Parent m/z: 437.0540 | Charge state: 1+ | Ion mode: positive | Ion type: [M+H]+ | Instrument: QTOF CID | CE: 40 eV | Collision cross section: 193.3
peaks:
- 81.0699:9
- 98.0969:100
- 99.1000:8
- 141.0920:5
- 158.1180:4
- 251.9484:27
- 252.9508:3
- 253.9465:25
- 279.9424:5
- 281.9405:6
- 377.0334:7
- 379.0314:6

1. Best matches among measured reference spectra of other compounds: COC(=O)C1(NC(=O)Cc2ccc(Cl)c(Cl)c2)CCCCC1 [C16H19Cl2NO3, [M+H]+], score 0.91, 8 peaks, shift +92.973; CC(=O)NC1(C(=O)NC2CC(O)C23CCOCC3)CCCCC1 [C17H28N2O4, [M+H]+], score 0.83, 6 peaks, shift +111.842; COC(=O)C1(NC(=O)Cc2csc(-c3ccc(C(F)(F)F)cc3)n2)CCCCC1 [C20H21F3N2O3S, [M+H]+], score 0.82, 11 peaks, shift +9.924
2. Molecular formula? C19H21BrN2O3S
3. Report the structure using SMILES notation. COC(=O)C1(NC(=O)Cc2csc(-c3cccc(Br)c3)n2)CCCCC1
4. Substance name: methyl 1-{2-[2-(3-bromophenyl)-1,3-thiazol-4-yl]acetamido}cyclohexane-1-carboxylate
